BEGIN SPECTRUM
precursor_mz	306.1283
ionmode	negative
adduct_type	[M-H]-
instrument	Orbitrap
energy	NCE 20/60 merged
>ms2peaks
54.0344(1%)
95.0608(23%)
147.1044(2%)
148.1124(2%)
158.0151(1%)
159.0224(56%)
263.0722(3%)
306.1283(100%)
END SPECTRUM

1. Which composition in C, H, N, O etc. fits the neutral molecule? C15H21N3O2S
2. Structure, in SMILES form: CCCCc1ccc(NS(=O)(=O)c2cn(C)nc2C)cc1
